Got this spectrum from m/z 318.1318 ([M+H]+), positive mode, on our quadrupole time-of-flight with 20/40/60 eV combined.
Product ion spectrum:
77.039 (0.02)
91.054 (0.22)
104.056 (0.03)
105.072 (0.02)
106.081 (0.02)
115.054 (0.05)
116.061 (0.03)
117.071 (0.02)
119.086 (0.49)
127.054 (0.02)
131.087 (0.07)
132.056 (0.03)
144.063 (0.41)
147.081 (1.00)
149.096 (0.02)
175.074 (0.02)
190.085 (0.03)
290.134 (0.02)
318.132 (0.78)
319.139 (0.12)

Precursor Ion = C15H19F3NO3+
Diagnostic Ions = 91.054 = benzyl/tropylium, 77.039 = phenyl
Formula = C15H18F3NO3
Smiles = FC(F)(F)C(O)CCNC(=O)C1Cc2cc(C)c(C)cc2O1
